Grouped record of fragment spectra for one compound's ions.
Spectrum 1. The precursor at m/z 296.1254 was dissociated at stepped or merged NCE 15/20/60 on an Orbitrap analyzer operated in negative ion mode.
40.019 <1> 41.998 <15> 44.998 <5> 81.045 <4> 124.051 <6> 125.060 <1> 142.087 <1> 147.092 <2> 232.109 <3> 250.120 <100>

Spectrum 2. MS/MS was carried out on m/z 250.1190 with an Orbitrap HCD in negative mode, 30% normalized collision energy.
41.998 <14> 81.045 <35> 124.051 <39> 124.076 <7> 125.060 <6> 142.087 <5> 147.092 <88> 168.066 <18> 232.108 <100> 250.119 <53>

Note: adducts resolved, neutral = 251.1272 from 296.1254 as [M+HCOO]-, 251.1263 from 250.1190 as [M-H]-.
formula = C12H17N3O3
fragments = from the [M+HCOO]- precursor, 250.120 C12H16N3O3-, 124.051 C5H6N3O-, 81.045 C4H5N2-, 44.998 CHO2-, 41.998 CNO-
smiles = Cc1cc(C(=O)NC2CCC(C(=O)O)CC2)n[nH]1
